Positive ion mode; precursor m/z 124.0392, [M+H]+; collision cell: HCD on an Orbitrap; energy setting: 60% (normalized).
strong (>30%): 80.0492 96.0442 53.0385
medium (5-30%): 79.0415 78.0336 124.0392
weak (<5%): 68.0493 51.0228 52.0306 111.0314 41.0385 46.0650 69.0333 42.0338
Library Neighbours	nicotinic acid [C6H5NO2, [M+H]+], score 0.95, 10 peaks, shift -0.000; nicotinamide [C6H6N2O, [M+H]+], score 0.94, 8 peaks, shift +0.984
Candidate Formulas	C6H5NO2 (-0.9 ppm)
Formula	C6H5NO2
Fragments	96.0442 C5H6NO+, 80.0492 C5H6N+, 79.0415 C5H5N+, 78.0336 C5H4N+
Class	Pyridines and derivatives / Pyridinecarboxylic acids and derivatives
Np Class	Alkaloids; Nicotinic acid alkaloids; Pyridine alkaloids
Name	Isonicotinic acid
Smiles	O=C(O)c1ccncc1
Main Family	Brassicaceae
